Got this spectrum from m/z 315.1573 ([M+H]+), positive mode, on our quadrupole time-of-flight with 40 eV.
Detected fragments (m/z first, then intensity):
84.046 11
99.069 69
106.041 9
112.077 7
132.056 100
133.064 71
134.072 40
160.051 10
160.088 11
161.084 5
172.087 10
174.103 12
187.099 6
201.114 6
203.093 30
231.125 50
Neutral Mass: 314.1491
Precursor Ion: C15H19N6O2+
Fragments: 231.125 C12H15N4O+; 203.093 C10H11N4O+; 134.072 C7H8N3+; 132.056 C7H6N3+; 84.046 C4H6NO+
Formula: C15H18N6O2
Rdbe: 10
Groups: tertiary amine, morpholine, imidazole, pyrimidine
Smiles: Cc1noc(C2C(C)OCCN2Cc2cn3cccnc3n2)n1
